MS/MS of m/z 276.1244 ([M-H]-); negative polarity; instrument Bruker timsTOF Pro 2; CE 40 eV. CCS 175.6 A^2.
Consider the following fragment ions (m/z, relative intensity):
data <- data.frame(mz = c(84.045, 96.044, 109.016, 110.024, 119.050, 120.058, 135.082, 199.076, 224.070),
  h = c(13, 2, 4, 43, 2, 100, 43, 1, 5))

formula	C15H19NO4
groups	carboxylic acid; amide; methoxy; benzene ring
smiles	COc1cc(CCNC(=O)C2CC2C(=O)O)ccc1C
